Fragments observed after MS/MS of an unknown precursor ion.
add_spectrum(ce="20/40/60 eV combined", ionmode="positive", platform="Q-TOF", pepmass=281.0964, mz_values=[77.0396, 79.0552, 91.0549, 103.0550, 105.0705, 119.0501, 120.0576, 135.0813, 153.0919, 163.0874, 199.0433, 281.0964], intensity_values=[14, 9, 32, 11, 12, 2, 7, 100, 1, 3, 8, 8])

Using [M+H]+, the arithmetic 281.0964 - 1.0073 gives 280.0891 Da for M.
35 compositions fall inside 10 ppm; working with C13H16N2O3S (+3.4 ppm; RDBE 7).
Diagnostic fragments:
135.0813 C9H11O+, loss of C4H6N2O2S
105.0705 C8H9+, loss of C5H8N2O3S
103.0550 C8H7+, loss of C5H10N2O3S
91.0549 C7H7+, loss of C6H10N2O3S
77.0396 C6H5+, loss of C7H12N2O3S; phenyl
Structure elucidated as COc1cc(S(=O)(=O)n2cnc(C)c2)c(C)cc1C; its formula is C13H16N2O3S.
Alternative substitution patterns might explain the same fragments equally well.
